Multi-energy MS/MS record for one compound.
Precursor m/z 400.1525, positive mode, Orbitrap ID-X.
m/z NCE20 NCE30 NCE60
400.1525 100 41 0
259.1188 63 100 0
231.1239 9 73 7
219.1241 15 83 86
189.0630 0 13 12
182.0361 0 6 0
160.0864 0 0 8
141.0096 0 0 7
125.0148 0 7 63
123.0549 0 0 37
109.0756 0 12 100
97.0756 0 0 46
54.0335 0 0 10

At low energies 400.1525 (C20H23ClN5O2+) dominates the spectrum; 109.0756 (C6H9N2+) does so at high energies.
ADDUCT	[M+H]+
FORMULA	C20H22ClN5O2
SMILES	Cc1cc(C)n(-c2nc(C)c(C)c(=O)n2CC(=O)NCc2ccccc2Cl)n1
